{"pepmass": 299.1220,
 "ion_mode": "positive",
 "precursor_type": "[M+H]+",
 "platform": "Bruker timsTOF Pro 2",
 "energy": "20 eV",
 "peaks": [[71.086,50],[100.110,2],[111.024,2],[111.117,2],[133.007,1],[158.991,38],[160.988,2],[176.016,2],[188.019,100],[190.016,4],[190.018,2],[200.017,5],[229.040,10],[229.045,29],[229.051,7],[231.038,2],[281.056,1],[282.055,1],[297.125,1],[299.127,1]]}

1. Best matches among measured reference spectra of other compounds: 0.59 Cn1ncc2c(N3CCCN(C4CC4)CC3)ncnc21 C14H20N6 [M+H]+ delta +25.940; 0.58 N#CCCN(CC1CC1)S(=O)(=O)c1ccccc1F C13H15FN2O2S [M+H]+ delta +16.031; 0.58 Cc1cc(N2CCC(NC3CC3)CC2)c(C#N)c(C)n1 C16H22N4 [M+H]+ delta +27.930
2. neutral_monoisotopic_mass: 298.1151
3. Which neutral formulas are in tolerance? C14H19FN2O2S (-1.4 ppm), C9H14N8O4 (+3.1 ppm), C22H15F (-3.5 ppm), C12H18F4N2S (+6.8 ppm), C9H17ClF2N6O (+9.0 ppm); 38 CHNOPSFCl formulas within 10 ppm
4. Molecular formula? C14H19FN2O2S
5. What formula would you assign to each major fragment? 229.045 C9H10FN2O2S+, 188.019 C7H7FNO2S+, 158.991 C6H4FO2S+, 71.086 C5H11+
6. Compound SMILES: CC(C)(C)CN(CCC#N)S(=O)(=O)c1ccccc1F
